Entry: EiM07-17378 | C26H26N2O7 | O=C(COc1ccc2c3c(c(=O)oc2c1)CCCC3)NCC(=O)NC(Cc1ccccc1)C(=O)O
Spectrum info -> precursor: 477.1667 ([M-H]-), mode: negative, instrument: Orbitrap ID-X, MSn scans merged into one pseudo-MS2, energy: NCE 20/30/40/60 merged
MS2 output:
215.070 100 C13H11O3-
187.039 54 C11H7O3-
254.081 52 C15H12NO3-
199.075 30 C13H11O2-
214.086 23 C13H12NO2-
143.050 16 C10H7O-
147.044 14 C9H7O2-
272.091 12 C15H14NO4-
